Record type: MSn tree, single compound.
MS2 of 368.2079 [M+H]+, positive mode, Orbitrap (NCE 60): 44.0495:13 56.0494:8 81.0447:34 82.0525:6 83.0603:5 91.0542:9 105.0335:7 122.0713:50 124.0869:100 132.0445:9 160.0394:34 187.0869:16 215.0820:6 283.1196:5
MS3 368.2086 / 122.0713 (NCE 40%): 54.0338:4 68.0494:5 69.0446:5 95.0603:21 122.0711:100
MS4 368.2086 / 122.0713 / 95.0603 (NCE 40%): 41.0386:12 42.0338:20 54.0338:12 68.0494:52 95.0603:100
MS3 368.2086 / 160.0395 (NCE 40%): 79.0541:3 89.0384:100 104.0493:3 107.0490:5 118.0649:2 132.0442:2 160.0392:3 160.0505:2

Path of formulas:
C20H26N5O2+, minus C14H18N2O2 gives C6H8N3+, minus CHN gives C5H7N2+
C20H26N5O2+, minus C11H20N4 gives C9H6NO2+
formula	C20H25N5O2
smiles	O=C(NCc1ccc(C(=O)N2CCCCC2)cc1)N1CCn2cncc2C1
